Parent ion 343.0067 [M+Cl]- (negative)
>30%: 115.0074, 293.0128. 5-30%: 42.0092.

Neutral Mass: 308.0375
Formula: C8H8N10S2
Rdbe: 10
Smiles: n1nc(Sc2nnnn2C)ccc1Sc1nnnn1C
Instrument: Orbitrap ID-X
Collision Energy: stepped or merged NCE 15/20/60
